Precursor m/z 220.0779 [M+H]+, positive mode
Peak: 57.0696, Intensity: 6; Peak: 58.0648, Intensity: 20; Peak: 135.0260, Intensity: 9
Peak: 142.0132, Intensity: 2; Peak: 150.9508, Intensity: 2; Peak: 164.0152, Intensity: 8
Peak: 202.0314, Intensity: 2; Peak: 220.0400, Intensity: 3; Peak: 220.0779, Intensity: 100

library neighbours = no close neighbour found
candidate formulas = C9H11F2NO3 (-0.3 ppm), C7H13F4NS (+0.6 ppm), C5H10FN7S (+1.7 ppm); 5 CHNOPSFCl formulas within 5 ppm
formula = C9H11F2NO3
neutral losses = C4H8 (butene) to 164.0152
diagnostic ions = 57.0696 = butyl cation
rdbe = 4
smiles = CC(C)(C)c1nc(C(F)F)c(C(=O)O)o1
instrument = Orbitrap ID-X
collision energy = NCE 20%
